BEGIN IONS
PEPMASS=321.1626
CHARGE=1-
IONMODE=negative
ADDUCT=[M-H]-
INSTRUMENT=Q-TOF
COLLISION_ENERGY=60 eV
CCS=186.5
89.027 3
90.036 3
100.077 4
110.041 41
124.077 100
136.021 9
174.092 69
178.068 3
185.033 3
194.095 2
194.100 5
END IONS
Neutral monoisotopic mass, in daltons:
322.1693
Looking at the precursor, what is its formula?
C17H22FN2O3-
Fragment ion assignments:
174.092 C11H12NO-, 136.021 C7H3FNO-, 110.041 C6H5FN-
Which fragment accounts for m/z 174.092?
C11H12NO-
Mass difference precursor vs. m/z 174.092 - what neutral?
C6H10FNO2
Formula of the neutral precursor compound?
C17H23FN2O3
What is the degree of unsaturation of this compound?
7
Substructures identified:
amide; benzene ring; aryl fluoride
Elucidated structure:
CC(C)(C)C(=O)Nc1ccc(F)c(C(=O)NC2CCCOC2)c1
